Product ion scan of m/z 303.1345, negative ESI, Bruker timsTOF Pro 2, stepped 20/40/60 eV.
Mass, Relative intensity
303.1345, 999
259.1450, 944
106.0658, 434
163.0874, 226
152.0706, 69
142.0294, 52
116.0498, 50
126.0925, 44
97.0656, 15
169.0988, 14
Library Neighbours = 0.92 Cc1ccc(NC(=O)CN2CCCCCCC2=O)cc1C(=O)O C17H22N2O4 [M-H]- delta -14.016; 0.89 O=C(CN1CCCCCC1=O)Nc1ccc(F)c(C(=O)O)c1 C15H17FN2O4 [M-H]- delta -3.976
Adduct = [M-H]-
Neutral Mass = 304.1423
Candidate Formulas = C16H20N2O4 (-1.7 ppm), C11H23F3N2O2S (-4.8 ppm), C14H19F3N2O2 (+6.3 ppm), C12H16N8O2 (+7.1 ppm); 31 CHNOPSFCl formulas within 10 ppm
Formula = C16H20N2O4
Smiles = O=C(O)c1cc(C)cc(NC(=O)CN2CCCCCC2=O)c1
